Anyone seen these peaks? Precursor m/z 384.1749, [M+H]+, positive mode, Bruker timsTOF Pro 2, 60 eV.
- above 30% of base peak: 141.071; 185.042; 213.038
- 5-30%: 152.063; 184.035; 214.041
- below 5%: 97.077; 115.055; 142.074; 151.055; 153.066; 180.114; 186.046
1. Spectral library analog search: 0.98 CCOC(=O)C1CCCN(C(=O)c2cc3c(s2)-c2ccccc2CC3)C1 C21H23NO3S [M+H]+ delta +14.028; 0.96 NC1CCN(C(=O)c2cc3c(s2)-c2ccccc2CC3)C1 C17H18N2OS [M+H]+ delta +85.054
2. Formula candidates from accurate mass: C21H25N3O2S (+2.3 ppm), C18H29ClF3NS (+3.9 ppm), C13H26FN5O5S (+9.8 ppm); 80 CHNOPSFCl formulas within 10 ppm
3. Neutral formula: C21H25N3O2S
4. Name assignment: N-(2-aminoethyl)-1-{4H,5H-naphtho[1,2-b]thiophene-2-carbonyl}piperidine-3-carboxamide
5. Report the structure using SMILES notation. NCCNC(=O)C1CCCN(C(=O)c2cc3c(s2)-c2ccccc2CC3)C1
